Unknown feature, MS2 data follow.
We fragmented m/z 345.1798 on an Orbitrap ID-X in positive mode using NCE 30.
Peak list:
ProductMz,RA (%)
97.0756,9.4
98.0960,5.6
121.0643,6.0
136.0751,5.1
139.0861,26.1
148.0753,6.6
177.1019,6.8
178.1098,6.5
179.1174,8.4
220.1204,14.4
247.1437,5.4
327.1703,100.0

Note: [M+H]+ assumed; M = 345.1798 - 1.0073 = 344.1725 Da.
Note: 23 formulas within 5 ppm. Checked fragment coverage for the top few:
C9H22F2N8O4 -2.0 ppm, 78%
C17H26F2N2OS -2.5 ppm, 90%
C19H24N2O4 -3.1 ppm, 100%
C10H26FN6O4P -3.5 ppm, 71%
C11H26ClFN6O3 -4.0 ppm, 66%
Evidence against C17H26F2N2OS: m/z 220.1204 is matched only by C12H16N2O2+ from C19H24N2O4.
Fragments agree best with C19H24N2O4, which has 9 rings plus double bonds and a -3.1 ppm error.
Interpreting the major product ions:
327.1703 C19H23N2O3+, loss of water (H2O)
220.1204 C12H16N2O2+, loss of C7H9O2
179.1174 C10H15N2O+, loss of C9H10O3
178.1098 C10H14N2O+, loss of C9H11O3
177.1019 C10H13N2O+, loss of C9H12O3
148.0753 C9H10NO+, loss of C10H15NO3
139.0861 C7H11N2O+, loss of C12H14O3
121.0643 C8H9O+, loss of C11H16N2O3
97.0756 C5H9N2+, loss of C14H16O4
We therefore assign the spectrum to Cc1ccccc1OCC(=O)N1CCN(CC(O)c2ccco2)CC1, a compound of formula C19H24N2O4.
